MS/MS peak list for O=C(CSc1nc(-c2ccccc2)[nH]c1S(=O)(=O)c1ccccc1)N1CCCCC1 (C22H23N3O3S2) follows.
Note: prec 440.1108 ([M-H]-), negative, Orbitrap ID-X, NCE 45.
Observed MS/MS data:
[249.0494,100%] / [214.0208,64%]
[355.0218,15%] / [220.9851,10%]
[202.0209,9%] / [314.0191,7%]
[147.0150,2%] / [266.0517,2%]
